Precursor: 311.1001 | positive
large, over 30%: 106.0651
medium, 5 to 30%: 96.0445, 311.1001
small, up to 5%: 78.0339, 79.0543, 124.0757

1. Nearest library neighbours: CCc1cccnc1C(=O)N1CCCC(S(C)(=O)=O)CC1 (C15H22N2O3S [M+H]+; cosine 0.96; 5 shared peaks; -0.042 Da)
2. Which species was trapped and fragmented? [M+H]+
3. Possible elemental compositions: C15H13F3N2O2 (-0.3 ppm), C11H23N2O2PS2 (-3.3 ppm), C18H12F2N2O (+3.4 ppm), C12H23ClN2OS2 (-3.9 ppm); 32 CHNOPSFCl formulas within 5 ppm
4. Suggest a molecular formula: C15H13F3N2O2
5. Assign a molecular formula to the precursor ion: C15H14F3N2O2+
6. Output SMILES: O=C(Nc1cccc(C(F)(F)F)c1)OCCc1ccccn1
7. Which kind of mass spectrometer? Orbitrap ID-X
8. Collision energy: merged NCE 20/30/60
